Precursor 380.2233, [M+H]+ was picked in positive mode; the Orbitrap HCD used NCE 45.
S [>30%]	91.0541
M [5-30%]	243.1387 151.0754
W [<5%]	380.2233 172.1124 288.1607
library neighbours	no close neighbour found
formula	C24H29NO3
fragments	288.1607 C17H22NO3+, 243.1387 C16H19O2+, 172.1124 C12H14N+, 151.0754 C9H11O2+, 91.0541 C7H7+
neutral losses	C7H8 (toluene) to 288.1607
rdbe	11
smiles	COc1cc2c(cc1OC)C(=O)C(CC1CCN(Cc3ccccc3)CC1)C2
name	donepezil
